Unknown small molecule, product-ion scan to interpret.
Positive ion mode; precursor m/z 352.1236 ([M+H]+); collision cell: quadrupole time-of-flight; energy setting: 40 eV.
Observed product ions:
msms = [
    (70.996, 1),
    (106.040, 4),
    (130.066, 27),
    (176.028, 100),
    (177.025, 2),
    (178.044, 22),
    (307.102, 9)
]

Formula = C18H17N5OS
Smiles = NC(=O)C1Cc2ccccc2CN1Cc1csc(-c2ncccn2)n1
